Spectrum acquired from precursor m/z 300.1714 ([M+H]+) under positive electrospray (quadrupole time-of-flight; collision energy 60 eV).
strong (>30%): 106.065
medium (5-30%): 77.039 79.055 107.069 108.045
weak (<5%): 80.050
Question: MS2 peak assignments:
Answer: 108.045 C6H6NO+; 106.065 C7H8N+; 79.055 C6H7+; 77.039 C6H5+
Question: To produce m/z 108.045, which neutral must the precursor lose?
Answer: C11H16N2O
Question: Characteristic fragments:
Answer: 77.039 = phenyl
Question: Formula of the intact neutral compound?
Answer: C17H21N3O2
Question: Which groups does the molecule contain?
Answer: amide, benzene ring
Question: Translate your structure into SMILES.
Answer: CC(C)C(=O)Nc1ccc(CNC(=O)c2cccn2C)cc1
